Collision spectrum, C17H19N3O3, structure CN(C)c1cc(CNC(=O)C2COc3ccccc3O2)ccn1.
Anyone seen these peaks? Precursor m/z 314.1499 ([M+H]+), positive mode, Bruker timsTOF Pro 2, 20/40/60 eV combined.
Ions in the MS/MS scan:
> 30 %: m/z 314.150 [C17H20N3O3+], 206.129 [C11H16N3O+]
5–30 %: m/z 152.118 [C8H14N3+], 151.111, 150.103 [C8H12N3+], 136.095, 135.092 [C8H11N2+], 123.092 [C7H11N2+]
≤ 5 %: m/z 163.085 [C9H11N2O+], 121.075 [C7H9N2+], 120.068 [C7H8N2+], 119.061 [C7H7N2+], 106.066 [C7H8N+], 94.065 [C6H8N+], 80.050 [C5H6N+]
